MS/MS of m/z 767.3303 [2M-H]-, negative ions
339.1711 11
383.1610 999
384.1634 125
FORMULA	C21H24N2O5
FRAGMENTS	383.1610 C21H23N2O5-
GROUPS	carboxylic acid, amide, lactam, benzene ring, furan
SMILES	Cc1oc(CN(C)C(=O)C2CC(=O)N(CCc3ccccc3)C2)cc1C(=O)O
INSTRUMENT	Bruker timsTOF Pro 2
COLLISION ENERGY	20 eV
CCS	273.0
